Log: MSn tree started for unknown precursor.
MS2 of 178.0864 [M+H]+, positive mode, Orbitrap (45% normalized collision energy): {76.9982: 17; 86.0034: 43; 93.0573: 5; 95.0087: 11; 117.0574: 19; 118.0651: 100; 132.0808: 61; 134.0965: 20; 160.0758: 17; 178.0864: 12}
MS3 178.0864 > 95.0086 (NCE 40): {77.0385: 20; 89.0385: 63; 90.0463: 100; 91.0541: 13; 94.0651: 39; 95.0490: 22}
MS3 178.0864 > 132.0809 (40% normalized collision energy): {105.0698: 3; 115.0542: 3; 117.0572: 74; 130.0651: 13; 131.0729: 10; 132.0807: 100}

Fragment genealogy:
C10H12NO2+ -(CH2O2)-> C9H10N+
{"formula": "C10H11NO2", "smiles": "Cc1ccncc1C1CC1C(=O)O"}
